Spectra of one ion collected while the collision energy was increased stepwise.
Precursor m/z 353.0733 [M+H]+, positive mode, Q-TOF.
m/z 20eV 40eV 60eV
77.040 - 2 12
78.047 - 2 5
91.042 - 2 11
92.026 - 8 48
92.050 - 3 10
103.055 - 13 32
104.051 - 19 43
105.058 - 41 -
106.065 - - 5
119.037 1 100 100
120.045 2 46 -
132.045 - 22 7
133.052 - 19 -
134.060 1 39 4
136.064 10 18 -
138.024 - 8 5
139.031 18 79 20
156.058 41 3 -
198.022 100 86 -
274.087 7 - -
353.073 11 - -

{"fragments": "198.022 C8H8NO3S+, 156.058 C8H11ClN+, 139.031 C8H8Cl+, 136.064 C7H8N2O+, 134.060 C8H8NO+, 132.045 C8H6NO+, 120.045 C7H6NO+, 105.058 C7H7N+", "formula": "C16H17ClN2O3S", "smiles": "CS(=O)(=O)Nc1ccccc1C(=O)NCCc1ccc(Cl)cc1", "name": "N-[2-(4-chlorophenyl)ethyl]-2-methanesulfonamidobenzamide"}
